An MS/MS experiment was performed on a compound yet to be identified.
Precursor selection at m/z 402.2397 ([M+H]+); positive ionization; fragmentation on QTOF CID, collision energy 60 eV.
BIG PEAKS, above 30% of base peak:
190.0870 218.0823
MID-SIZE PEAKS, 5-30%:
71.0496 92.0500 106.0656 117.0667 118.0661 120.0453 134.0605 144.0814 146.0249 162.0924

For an [M+H]+ ion, the uncharged species has mass 402.2397 - 1.0073 = 401.2324 Da.
Accurate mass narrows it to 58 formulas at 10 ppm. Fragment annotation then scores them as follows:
C15H31N9O2S +0.7 ppm, 100%
C22H31N3O4 +2.4 ppm, 100%
C20H33F2N3OS +2.9 ppm, 68%
C17H32ClN7O2 +4.5 ppm, 67%
C16H32N7O3P +5.0 ppm, 58%
Fragment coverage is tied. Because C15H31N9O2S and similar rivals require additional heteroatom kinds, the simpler C22H31N3O4 is chosen (+2.4 ppm; RDBE 9).
Main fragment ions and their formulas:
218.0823 C12H12NO3+, loss of C10H20N2O
190.0870 C11H12NO2+, loss of C11H20N2O2
162.0924 C10H12NO+, loss of C12H20N2O3
146.0249 C8H4NO2+, loss of C14H28N2O2
144.0814 C10H10N+, loss of C12H22N2O4
134.0605 C8H8NO+, loss of C14H24N2O3
120.0453 C7H6NO+, loss of C15H26N2O3
92.0500 C6H6N+, loss of C16H26N2O4
71.0496 C4H7O+, loss of C18H25N3O3
Give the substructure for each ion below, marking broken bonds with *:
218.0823 *C(=O)c1cccc(NC(=O)C2CCCO2)c1
190.0870 *c1cccc(NC(=O)C2CCCO2)c1
146.0249 *C(=O)Nc1cccc(C(*)=O)c1
92.0500 *Nc1cccc(*)c1
Verdict: C1(CN2CCOCC2)CCN(C(=O)c2cccc(NC(=O)C3CCCO3)c2)CC1 (formula C22H31N3O4).
